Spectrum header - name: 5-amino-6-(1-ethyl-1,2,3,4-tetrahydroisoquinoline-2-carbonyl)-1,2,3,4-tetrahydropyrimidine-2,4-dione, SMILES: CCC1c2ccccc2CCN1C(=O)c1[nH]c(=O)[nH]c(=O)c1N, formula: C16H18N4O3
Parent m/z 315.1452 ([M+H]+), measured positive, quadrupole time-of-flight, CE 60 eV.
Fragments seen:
m/z (Th) | Height | Annotation
---: | ---: | ---:
91.055 | 1000 | C7H7+
117.071 | 895 | C9H9+
115.055 | 736 | C9H7+
105.070 | 575 | C8H9+
130.078 | 424 | C10H10+
126.030 | 350 | C4H4N3O2+
129.070 | 319 | C10H9+
128.062 | 285 | C10H8+
103.055 | 191 | C8H7+
83.024 | 190 | C3H3N2O+
109.004 | 156 | C4HN2O2+
145.102 | 143 | C11H13+
70.040 | 105 | 
143.086 | 85 | C11H11+
77.038 | 82 | C6H5+
79.053 | 66 | C6H7+
127.053 | 37 | C10H7+
